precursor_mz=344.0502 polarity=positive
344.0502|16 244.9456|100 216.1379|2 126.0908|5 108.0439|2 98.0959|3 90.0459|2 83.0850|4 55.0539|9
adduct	[M+H]+
formula	C14H18INO
fragments	244.9456 C8H6IO+, 126.0908 C7H12NO+, 55.0539 C4H7+
smiles	Cc1ccc(C(=O)N2CCCCCC2)cc1I
instrument	Orbitrap ID-X
collision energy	NCE 45
